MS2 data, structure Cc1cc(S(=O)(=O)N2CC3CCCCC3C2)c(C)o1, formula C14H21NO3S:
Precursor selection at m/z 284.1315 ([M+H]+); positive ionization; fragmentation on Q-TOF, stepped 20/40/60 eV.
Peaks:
mz,intensity,formula
95.050,3,C6H7O+
95.086,5,C7H11+
110.097,3,C7H12N+
111.045,18,
124.113,33,C8H14N+
126.129,7,C8H16N+
159.012,45,C6H7O3S+
161.028,2,C6H9O3S+
176.144,6,
188.039,7,C7H10NO3S+
220.170,6,
284.132,100,C14H22NO3S+
Collision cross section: 163.0
